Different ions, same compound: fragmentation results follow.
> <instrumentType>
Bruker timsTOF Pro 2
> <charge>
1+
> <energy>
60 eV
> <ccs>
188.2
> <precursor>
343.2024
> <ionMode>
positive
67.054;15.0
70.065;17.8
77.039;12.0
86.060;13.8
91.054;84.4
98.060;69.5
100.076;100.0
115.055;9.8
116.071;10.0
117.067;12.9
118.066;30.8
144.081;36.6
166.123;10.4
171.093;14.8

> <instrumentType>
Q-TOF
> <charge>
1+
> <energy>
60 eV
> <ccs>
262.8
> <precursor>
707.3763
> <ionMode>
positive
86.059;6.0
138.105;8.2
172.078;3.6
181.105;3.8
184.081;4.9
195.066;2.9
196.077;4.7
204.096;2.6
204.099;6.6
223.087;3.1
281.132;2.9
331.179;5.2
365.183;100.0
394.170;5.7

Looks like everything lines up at 342.1951 from 343.2024 as [M+H]+; 342.1935 from 707.3763 as [2M+Na]+ neutral.
{"formula": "C20H26N2O3", "fragments": "from the [2M+Na]+ precursor, 365.183 C20H26N2NaO3+; 331.179 C20H24N2NaO+; 223.087 C14H11N2O+; 196.077 C13H10NO+; 86.059 C4H8NO+", "smiles": "Cc1ccc(-c2cc(CN3CCOCC3C3CCCC3O)on2)cc1"}
